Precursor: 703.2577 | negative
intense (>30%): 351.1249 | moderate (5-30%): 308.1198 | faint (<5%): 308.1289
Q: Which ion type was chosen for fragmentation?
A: [2M-H]-
Q: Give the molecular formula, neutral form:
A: C14H20N6O3S
Q: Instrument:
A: Bruker timsTOF Pro 2
Q: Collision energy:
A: 40 eV
Q: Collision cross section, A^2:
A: 233.5
